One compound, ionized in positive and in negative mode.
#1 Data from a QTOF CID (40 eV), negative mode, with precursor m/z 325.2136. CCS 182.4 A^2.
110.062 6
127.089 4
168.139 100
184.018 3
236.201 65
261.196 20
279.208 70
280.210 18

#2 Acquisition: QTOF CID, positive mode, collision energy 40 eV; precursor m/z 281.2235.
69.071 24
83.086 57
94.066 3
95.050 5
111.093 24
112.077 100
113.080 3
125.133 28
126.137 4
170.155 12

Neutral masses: 280.2154 from 325.2136 as [M+HCOO]-, 280.2162 from 281.2235 as [M+H]+.
formula: C16H28N2O2
fragments: from the [M+HCOO]- precursor, 279.208 C16H27N2O2-; 261.196 C16H25N2O-; 236.201 C15H26NO-; 168.139 C10H18NO-; 110.062 C6H8NO-
smiles: CC1CC(C(=O)NCC2(CC(N)=O)CC2)CC(C)(C)C1
